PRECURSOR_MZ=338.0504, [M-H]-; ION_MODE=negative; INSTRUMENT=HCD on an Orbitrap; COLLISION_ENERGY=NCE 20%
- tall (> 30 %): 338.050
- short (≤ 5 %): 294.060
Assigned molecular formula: C15H14FNO5S
Peak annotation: 294.060 C14H13FNO3S-
Best-matching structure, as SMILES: COc1cc(NS(=O)(=O)c2cc(F)ccc2C)ccc1C(=O)O
